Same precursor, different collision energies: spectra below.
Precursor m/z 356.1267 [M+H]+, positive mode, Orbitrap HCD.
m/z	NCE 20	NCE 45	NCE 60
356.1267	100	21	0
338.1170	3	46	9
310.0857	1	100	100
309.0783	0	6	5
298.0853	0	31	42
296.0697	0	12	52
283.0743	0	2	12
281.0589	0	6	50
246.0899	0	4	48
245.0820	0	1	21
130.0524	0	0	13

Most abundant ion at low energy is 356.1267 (C18H19ClN5O+); at high energy it is 310.0857 (C16H13ClN5+).
Main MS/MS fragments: 338.1170 C18H17ClN5+; 310.0857 C16H13ClN5+; 298.0853 C15H13ClN5+; 296.0697 C15H11ClN5+; 283.0743 C15H12ClN4+; 281.0589 C15H10ClN4+; 245.0820 C15H9N4+. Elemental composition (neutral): C18H18ClN5O. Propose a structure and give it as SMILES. OCCCNc1cc(-c2ccnc(Nc3cccc(Cl)c3)n2)ccn1.
